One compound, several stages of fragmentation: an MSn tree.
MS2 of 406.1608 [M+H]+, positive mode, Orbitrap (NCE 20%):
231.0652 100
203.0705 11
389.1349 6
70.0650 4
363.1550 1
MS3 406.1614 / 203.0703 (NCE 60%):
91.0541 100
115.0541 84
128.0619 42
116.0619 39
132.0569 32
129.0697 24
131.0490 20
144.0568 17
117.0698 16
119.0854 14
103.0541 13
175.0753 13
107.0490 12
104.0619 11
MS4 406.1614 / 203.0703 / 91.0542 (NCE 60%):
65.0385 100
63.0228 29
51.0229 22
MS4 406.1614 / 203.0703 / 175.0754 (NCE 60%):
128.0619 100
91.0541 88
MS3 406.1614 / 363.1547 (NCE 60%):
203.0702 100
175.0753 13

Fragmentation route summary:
C19H24N3O7+, minus C7H13N3O4 gives C12H11O3+, minus CO gives C11H11O2+
C19H24N3O7+, minus CHNO gives C18H23N2O6+
Molecular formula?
C19H23N3O7
Connectivity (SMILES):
Cc1cc(O)c2c(C)c(CC(=O)NC(CCCNC(N)=O)C(=O)O)c(=O)oc2c1
Library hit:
EiM07-28518
